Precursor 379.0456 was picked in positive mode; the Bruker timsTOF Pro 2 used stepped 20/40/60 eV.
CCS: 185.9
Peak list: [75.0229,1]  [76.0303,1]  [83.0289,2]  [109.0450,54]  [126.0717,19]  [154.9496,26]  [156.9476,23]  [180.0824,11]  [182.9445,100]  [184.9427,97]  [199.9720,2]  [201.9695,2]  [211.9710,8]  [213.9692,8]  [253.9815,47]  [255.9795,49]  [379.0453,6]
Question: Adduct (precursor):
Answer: [M+H]+
Question: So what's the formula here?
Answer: C17H16BrFN2O2
Question: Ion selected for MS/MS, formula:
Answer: C17H17BrFN2O2+
Question: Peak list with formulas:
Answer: 253.9815 C10H9BrNO2+, 182.9445 C7H4BrO+, 154.9496 C6H4Br+, 126.0717 C7H9FN+, 109.0450 C7H6F+
Question: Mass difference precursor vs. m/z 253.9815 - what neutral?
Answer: C7H8FN
Question: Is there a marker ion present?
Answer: 109.0450 = fluorobenzyl
Question: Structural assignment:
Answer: O=C(CCNC(=O)c1ccc(Br)cc1)NCc1ccccc1F
Question: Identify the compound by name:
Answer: 3-[(4-bromophenyl)formamido]-N-[(2-fluorophenyl)methyl]propanamide
